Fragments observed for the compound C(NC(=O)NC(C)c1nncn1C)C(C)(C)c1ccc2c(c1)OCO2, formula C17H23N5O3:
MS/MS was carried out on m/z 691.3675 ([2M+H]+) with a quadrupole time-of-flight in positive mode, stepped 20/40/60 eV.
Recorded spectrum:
**0-5%** 110.072
**5-30%** 84.056, 177.091, 194.118
**30-100%** 127.098, 153.078, 346.188
CCS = 248.8
